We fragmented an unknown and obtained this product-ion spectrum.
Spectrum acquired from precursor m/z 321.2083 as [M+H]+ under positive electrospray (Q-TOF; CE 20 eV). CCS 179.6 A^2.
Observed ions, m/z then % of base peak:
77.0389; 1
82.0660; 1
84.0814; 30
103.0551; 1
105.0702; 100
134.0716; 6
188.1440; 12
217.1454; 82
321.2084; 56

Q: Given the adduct [M+H]+, what is the neutral mass? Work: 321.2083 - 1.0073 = 320.2010 Da.
10 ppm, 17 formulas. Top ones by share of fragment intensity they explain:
C17H25FN4O -0.7 ppm, 99%
C19H29ClN2 -2.8 ppm, 61%
C20H24N4 +2.9 ppm, 99%
C10H22F2N10 +4.1 ppm, 96%
C17H28N4S -7.6 ppm, 99%
Fragment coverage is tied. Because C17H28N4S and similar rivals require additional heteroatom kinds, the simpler C20H24N4 is chosen (+2.9 ppm; RDBE 11).
Main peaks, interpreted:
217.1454 C12H17N4+, loss of C8H8
188.1440 C13H18N+, loss of C7H7N3
134.0716 C7H8N3+, loss of C13H17N
105.0702 C8H9+, loss of C12H16N4
84.0814 C5H10N+, loss of C15H15N3; tetrahydropyridinium (piperidine type)
Substructures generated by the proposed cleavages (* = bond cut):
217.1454 *N1CCC(Nc2nc(C)ccc2C#N)CC1
188.1440 *C1CCN(C(C)c2ccccc2)CC1
134.0716 *Nc1nc(C)ccc1C#N
105.0702 *C(C)c1ccccc1
Record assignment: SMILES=Cc1ccc(C#N)c(NC2CCN(C(C)c3ccccc3)CC2)n1; formula=C20H24N4
